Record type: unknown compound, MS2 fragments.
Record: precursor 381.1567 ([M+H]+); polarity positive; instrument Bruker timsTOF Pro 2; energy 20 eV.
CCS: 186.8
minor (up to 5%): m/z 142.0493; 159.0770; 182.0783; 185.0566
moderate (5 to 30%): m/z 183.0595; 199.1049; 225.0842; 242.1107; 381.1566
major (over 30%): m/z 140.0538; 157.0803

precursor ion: C18H23F2N4OS+
fragments: 225.0842 C11H11F2N2O+; 199.1049 C10H13F2N2+; 183.0595 C8H11N2OS+
formula: C18H22F2N4OS
smiles: Cc1csc(C(C)(C)NC(=O)NC2CCN(c3c(F)cccc3F)C2)n1
